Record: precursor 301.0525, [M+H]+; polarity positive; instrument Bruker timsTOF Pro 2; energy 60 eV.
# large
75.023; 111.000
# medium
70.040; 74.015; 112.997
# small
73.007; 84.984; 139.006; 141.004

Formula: C11H13ClN4O2S
Groups: sulfonamide; benzene ring; aryl chloride
Smiles: CC(Cn1cncn1)NS(=O)(=O)c1ccc(Cl)cc1
